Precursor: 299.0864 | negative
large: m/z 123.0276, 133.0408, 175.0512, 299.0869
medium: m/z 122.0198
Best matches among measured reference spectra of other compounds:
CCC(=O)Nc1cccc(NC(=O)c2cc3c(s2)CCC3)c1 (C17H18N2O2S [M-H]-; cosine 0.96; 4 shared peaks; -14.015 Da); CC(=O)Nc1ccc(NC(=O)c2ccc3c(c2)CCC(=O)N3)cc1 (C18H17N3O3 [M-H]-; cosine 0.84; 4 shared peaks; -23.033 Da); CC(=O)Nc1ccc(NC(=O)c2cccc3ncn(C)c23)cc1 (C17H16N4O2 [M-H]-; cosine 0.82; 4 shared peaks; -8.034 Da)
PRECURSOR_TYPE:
[M-H]-
Calc. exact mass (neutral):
300.0932
From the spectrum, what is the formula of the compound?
C16H16N2O2S
Identify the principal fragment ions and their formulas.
175.0512 C9H7N2O2-; 133.0408 C7H5N2O-; 123.0276 C7H7S-
Best-matching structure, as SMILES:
CC(=O)Nc1cccc(NC(=O)c2sccc2C2CC2)c1
Instrument:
Bruker timsTOF Pro 2
Collision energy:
stepped 20/40/60 eV
Collision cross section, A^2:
176.2
